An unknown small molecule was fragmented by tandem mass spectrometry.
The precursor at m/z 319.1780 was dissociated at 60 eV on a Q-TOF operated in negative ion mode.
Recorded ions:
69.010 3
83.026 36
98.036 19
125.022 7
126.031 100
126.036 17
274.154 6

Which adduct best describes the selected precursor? [M-H]-
Neutral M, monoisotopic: 320.1848
The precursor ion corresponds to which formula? C16H23N4O3-
MS2 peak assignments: 274.154 C15H20N3O2-; 126.031 C4H4N3O2-; 98.036 C3H4N3O-; 83.026 C3H3N2O-
Looking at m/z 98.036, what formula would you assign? C3H4N3O-
Losses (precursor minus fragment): CH3NO (formamide (or NH3 + CO)) to 274.154
Empirical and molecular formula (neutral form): C16H24N4O3
Unsaturation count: 7
Can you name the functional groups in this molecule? amide, aniline nitrogen, pyrimidine
Top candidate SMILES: Nc1c(C(=O)NC(C2CCCC2)C2CCCC2)[nH]c(=O)[nH]c1=O
